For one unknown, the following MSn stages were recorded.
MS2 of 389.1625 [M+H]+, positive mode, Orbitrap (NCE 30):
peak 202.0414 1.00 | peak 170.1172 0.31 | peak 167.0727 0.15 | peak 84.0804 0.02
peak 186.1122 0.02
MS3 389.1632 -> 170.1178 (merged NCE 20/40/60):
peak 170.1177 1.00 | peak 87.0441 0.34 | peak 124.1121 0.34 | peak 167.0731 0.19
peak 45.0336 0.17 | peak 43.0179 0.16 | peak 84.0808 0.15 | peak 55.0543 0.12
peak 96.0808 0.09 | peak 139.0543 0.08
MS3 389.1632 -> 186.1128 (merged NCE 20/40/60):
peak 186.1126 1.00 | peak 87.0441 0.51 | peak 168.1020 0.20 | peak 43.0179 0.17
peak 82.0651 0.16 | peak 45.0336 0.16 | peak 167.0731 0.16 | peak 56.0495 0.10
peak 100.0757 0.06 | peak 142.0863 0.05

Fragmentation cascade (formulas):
C21H26ClN2O3+ -(C12H10ClNO)-> C9H16NO2+
C21H26ClN2O3+ -(C12H10ClN)-> C9H16NO3+
Molecular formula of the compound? C21H25ClN2O3. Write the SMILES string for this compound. O=C(O)CCCN1CCC(OC(c2ccc(Cl)cc2)c2ccccn2)CC1. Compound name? Bepotastine.
